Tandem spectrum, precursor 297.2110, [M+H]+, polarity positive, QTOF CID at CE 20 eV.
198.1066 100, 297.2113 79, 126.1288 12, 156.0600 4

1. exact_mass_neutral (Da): 296.2035
2. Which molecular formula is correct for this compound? C15H28N4S
3. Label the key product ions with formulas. 198.1066 C9H16N3S+, 156.0600 C6H10N3S+, 126.1288 C8H16N+
4. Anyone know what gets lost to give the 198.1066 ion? C6H13N
5. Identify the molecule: N-[2-(azepan-1-yl)ethyl]-3-ethyl-N-(propan-2-yl)-1,2,4-thiadiazol-5-amine
6. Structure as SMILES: CCc1nsc(N(CCN2CCCCCC2)C(C)C)n1
